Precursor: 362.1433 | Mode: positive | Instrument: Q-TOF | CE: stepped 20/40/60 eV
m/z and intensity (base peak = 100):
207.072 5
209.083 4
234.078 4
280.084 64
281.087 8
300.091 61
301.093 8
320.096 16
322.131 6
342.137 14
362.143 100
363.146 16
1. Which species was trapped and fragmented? [M+H]+
2. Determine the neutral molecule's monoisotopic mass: 361.1350
3. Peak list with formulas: 320.096 C14H12F2N5O2+, 300.091 C14H11FN5O2+, 280.084 C14H10N5O2+
4. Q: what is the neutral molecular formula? C17H17F2N5O2
5. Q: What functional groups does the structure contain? carboxylic acid; pyridine; pyrazole
6. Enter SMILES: CC(C)n1ncc2c(C(=O)O)cc(C=Cc3cn(C)nc3C(F)F)nc21
